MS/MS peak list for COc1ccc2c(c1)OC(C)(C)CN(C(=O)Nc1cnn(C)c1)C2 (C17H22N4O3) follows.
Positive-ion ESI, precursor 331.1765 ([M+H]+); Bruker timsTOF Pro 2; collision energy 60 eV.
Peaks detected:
137.0603 (224, C8H9O2+), 124.0510 (999, C5H6N3O+), 109.0654 (156, C7H9O+), 109.0279 (48, C6H5O2+), 107.0245 (72, C5H3N2O+), 97.0406 (138), 96.0563 (91, C4H6N3+), 94.0419 (57, C4H4N3+), 82.0531 (131, C4H6N2+), 81.0455 (229, C4H5N2+), 79.0551 (65, C6H7+), 79.0294 (22, C4H3N2+), 77.0393 (90, C6H5+), 69.0456 (136, C3H5N2+)
